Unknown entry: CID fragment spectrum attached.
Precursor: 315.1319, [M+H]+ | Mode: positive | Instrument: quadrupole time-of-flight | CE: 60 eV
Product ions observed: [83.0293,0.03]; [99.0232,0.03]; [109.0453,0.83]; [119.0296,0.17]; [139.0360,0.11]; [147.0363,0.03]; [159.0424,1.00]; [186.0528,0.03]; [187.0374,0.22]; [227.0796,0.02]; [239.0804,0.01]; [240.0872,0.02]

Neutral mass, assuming [M+H]+: 315.1319 - 1.0073 = 314.1246 Da.
Accurate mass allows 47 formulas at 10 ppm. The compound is C15H17F3N2O2 (+1.3 ppm, 7 rings plus double bonds).
Subformula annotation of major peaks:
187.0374 C9H6F3O+, loss of C6H12N2O
159.0424 C8H6F3+, loss of C7H12N2O2
119.0296 C8H4F+, loss of C7H14F2N2O2
99.0232 C8H3+, loss of C7H15F3N2O2
Proposed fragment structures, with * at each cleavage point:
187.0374 *C(=O)c1ccc(C)c(C(F)(F)F)c1
159.0424 *c1ccc(C)c(C(F)(F)F)c1
We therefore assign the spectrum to Cc1ccc(C(=O)NCC2CCCC(=O)N2)cc1C(F)(F)F, a compound of formula C15H17F3N2O2.
